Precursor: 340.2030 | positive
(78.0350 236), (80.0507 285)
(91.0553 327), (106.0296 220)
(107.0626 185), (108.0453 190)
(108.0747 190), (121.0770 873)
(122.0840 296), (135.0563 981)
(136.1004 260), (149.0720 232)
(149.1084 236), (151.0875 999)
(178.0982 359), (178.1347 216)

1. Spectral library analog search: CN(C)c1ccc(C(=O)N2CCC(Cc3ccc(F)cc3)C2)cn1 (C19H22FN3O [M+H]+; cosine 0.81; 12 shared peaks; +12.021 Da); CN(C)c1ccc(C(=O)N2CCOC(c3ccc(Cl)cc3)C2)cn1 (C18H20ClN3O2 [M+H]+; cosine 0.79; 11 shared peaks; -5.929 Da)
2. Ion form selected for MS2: [M+H]+
3. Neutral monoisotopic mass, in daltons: 339.1947
4. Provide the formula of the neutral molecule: C20H25N3O2
5. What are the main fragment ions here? 178.0982 C9H12N3O+; 151.0875 C8H11N2O+; 149.1084 C9H13N2+; 136.1004 C8H12N2+; 135.0563 C7H7N2O+; 121.0770 C7H9N2+; 91.0553 C7H7+; 80.0507 C5H6N+
6. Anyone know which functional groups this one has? amide; benzene ring; pyridine; piperidine
7. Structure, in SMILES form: CN(C)c1ccc(C(=O)N2CCC(OCc3ccccc3)CC2)cn1
8. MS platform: Bruker timsTOF Pro 2
9. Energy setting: 60 eV
10. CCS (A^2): 180.0
